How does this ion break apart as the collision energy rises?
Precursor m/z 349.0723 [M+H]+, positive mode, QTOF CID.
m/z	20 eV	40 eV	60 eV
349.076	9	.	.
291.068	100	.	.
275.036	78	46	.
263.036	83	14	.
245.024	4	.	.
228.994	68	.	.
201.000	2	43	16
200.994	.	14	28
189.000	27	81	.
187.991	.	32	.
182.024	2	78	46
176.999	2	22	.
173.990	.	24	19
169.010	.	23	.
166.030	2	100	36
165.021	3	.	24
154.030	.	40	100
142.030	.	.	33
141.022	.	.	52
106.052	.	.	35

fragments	291.068 C12H17Cl2N2O2+, 275.036 C11H13Cl2N2O2+, 263.036 C10H13Cl2N2O2+, 228.994 C9H7Cl2N2O+, 201.000 C8H7Cl2N2+, 189.000 C7H7Cl2N2+, 176.999 C6H7Cl2N2+, 173.990 C7H6Cl2N+
formula	C14H18Cl2N2O4
smiles	CCOCC(=O)Nc1cc(Cl)c(NC(=O)COCC)c(Cl)c1
name	N-[2,6-dichloro-4-(2-ethoxyacetamido)phenyl]-2-ethoxyacetamide
